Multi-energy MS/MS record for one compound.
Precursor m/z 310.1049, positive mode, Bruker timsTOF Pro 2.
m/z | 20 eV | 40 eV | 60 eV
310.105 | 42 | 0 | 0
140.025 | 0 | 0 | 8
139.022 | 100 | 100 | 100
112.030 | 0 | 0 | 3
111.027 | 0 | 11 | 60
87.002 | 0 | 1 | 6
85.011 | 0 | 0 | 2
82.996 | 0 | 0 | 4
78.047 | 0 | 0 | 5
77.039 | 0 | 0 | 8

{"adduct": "[M+H]+", "formula": "C14H19N3OS2", "smiles": "Cc1scc(C(=O)NCc2nnc(C(C)(C)C)s2)c1C", "name": "N-[(5-tert-butyl-1,3,4-thiadiazol-2-yl)methyl]-4,5-dimethylthiophene-3-carboxamide"}
